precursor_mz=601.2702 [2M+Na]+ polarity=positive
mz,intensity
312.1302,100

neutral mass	289.1402
formula	C13H18F3N3O
instrument	Bruker timsTOF Pro 2
collision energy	stepped 20/40/60 eV
ccs	225.5
